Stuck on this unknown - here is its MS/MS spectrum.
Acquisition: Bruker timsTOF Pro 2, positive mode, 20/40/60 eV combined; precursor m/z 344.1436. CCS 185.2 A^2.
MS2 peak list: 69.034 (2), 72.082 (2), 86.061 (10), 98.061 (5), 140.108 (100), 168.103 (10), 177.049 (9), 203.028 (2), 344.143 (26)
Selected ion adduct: [M+H]+
Deduce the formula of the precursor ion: C18H22N3O2S+
Neutral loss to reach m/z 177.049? C9H13NO2
Candidate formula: C18H21N3O2S
Sum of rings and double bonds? 10
Resolved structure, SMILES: CC(C)C(C(=O)Nc1cnc(-c2ccccc2)s1)N1CCCC1=O
